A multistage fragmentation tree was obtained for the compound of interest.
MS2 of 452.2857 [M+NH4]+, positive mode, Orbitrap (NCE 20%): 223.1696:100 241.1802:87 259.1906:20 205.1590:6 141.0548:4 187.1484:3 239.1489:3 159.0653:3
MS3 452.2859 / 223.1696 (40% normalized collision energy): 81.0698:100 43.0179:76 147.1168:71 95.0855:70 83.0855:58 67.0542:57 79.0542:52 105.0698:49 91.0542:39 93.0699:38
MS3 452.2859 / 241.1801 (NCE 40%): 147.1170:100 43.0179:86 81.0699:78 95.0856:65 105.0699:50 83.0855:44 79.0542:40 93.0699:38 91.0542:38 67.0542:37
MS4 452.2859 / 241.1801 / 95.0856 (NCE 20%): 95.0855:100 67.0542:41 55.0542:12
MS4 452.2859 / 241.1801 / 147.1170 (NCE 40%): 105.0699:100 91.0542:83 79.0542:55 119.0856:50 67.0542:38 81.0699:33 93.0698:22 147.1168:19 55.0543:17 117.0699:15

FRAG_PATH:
C21H42NO9+, minus C7H19NO7 gives C14H23O2+
C21H42NO9+, minus C7H17NO6 gives C14H25O3+, minus C7H14O3 gives C7H11+
C21H42NO9+, minus C7H17NO6 gives C14H25O3+, minus C3H10O3 gives C11H15+
FORMULA	C21H38O9
SMILES	COCC1OC(OC(CCCCCC(C)=O)CCCCCC(=O)O)C(O)C(O)C1O
